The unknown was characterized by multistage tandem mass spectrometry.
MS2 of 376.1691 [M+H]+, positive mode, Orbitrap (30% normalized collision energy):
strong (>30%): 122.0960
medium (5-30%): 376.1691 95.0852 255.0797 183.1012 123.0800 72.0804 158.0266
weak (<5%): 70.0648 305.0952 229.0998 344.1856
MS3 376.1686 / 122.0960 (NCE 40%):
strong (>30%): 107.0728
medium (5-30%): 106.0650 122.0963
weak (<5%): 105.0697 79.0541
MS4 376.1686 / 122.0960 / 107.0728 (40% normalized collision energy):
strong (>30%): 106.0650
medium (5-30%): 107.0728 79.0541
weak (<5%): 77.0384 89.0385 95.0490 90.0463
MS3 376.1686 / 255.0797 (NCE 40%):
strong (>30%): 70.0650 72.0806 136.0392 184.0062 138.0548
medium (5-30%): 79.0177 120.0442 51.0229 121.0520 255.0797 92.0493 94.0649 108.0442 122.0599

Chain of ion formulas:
C19H26N3O3S+, minus C11H14N2O3S gives C8H12N+, minus CH3 gives C7H9N+
C19H26N3O3S+, minus C8H11N gives C11H15N2O3S+
{"formula": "C19H25N3O3S", "smiles": "Cc1cccc(NC(=O)c2[nH]c(C)c(S(=O)(=O)N3CCCC3)c2C)c1C", "name": "N-(2,3-DIMETHYLPHENYL)-3,5-DIMETHYL-4-(PYRROLIDINE-1-SULFONYL)-1H-PYRROLE-2-CARBOXAMIDE"}
